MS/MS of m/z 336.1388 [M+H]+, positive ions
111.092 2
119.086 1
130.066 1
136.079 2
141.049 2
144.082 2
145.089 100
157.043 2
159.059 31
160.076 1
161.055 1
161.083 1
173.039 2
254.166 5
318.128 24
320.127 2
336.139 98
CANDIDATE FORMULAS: C21H18FNO2 (-1.9 ppm), C16H21N3O3S (+3.5 ppm), C15H23ClFNO4 (+4.7 ppm), C16H21F4NS (-4.7 ppm), C12H25F3NO2PS (+5.8 ppm); 57 CHNOPSFCl formulas within 10 ppm
FORMULA: C16H21N3O3S
FRAGMENTS: 318.128 C16H20N3O2S+, 145.089 C10H11N+
NEUTRAL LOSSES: H2O (water) to 318.128
SMILES: CC(C)n1cnc(S(=O)(=O)N2CCc3ccccc3C2CO)c1
NAME: (2-{[1-(propan-2-yl)-1H-imidazol-4-yl]sulfonyl}-1,2,3,4-tetrahydroisoquinolin-1-yl)methanol
INSTRUMENT: Bruker timsTOF Pro 2
COLLISION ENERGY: 20 eV
CCS: 178.9
